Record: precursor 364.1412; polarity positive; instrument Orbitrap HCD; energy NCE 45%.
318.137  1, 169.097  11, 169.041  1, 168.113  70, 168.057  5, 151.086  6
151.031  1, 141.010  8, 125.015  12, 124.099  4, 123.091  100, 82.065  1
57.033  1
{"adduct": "[M+H]+", "formula": "C18H22ClN3O3", "smiles": "CCC(NC(=O)Cc1c(C)nn(C)c1C)(C(=O)O)c1ccc(Cl)cc1", "name": "2-(4-chlorophenyl)-2-[2-(1,3,5-trimethyl-1H-pyrazol-4-yl)acetamido]butanoic acid"}
